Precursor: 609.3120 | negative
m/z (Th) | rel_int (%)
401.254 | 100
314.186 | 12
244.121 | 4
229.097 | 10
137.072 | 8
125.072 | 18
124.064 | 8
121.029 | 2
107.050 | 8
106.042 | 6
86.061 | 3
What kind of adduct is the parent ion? [M+HCOO]-. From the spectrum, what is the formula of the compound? C28H44N4O8. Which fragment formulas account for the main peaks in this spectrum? 314.186 C18H24N3O2-; 137.072 C7H9N2O-; 125.072 C6H9N2O-; 124.064 C6H8N2O-; 107.050 C7H7O-. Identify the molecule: Mizagliflozin. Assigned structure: Cc1cc(OCCCNCC(C)(C)C(N)=O)ccc1Cc1c(OC2OC(CO)C(O)C(O)C2O)n[nH]c1C(C)C. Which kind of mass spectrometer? Orbitrap ID-X. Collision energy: NCE 15/20/60 merged.
